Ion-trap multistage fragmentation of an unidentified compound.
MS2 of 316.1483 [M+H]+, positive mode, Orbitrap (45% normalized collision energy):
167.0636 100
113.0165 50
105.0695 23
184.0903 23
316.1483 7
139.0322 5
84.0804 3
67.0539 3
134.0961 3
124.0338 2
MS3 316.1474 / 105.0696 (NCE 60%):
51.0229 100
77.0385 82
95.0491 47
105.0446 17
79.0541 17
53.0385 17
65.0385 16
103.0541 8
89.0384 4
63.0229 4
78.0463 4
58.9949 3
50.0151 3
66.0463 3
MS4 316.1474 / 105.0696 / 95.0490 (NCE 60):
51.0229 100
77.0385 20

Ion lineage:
C17H22N3OS+, minus C9H13N3OS gives C8H9+
Deduce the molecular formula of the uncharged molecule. C17H21N3OS
Can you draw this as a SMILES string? Cc1cccc(CC(=O)NCC2CCCN2c2nccs2)c1
